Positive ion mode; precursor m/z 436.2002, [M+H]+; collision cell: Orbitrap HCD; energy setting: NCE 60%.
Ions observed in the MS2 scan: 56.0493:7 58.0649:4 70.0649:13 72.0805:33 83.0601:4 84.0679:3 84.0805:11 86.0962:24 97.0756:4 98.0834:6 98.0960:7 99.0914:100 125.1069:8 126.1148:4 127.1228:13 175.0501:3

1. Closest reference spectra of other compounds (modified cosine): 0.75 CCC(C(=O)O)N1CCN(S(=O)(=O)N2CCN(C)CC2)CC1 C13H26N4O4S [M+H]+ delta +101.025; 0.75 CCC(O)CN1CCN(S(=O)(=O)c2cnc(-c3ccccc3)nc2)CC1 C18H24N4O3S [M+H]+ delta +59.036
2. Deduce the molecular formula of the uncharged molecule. C20H29N5O4S
3. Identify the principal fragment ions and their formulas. 127.1228 C7H15N2+; 125.1069 C7H13N2+; 99.0914 C5H11N2+; 86.0962 C5H12N+; 84.0805 C5H10N+; 72.0805 C4H10N+; 70.0649 C4H8N+; 56.0493 C3H6N+
4. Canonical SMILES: C1CCCN1C(=O)c1cn[nH]c1-c1cc(S(=O)(=O)N2CCN(CCC)CC2)c(C)o1
5. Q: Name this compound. 1-({2-METHYL-5-[4-(PYRROLIDINE-1-CARBONYL)-1H-PYRAZOL-5-YL]FURAN-3-YL}SULFONYL)-4-PROPYLPIPERAZINE
